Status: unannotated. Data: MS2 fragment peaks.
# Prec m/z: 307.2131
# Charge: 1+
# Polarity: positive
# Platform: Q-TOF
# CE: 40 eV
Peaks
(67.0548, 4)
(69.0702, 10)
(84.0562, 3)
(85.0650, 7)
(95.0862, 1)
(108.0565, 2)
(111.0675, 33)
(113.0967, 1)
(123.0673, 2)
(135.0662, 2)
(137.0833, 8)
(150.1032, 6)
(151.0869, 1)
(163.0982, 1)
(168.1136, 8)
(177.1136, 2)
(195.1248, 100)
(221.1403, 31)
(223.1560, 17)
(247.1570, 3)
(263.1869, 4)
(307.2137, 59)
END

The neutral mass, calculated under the [M+H]+ assumption, is 307.2131 - 1.0073 = 306.2058 Da.
Mass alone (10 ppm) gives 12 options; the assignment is C16H26N4O2, error +0.8 ppm, RDBE 6.
Peak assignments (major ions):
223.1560 C11H19N4O+, loss of C5H8O
221.1403 C11H17N4O+, loss of C5H10O
195.1248 C9H15N4O+, loss of C7H12O
111.0675 C4H7N4+, loss of C12H20O2
69.0702 C5H9+, loss of C11H18N4O2
The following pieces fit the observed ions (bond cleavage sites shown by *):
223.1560 *Nc1cc(NC2CC(C)OC(C)C2)ncn1
221.1403 *Nc1cc(NC2CC(C)OC(C)C2)ncn1
195.1248 *Nc1cc(NC2CCCOC2)ncn1
111.0675 *Nc1cc(N*)ncn1
Everything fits CC1CC(Nc2cc(NC3CCCOC3)ncn2)CC(C)O1, a C16H26N4O2 molecule.
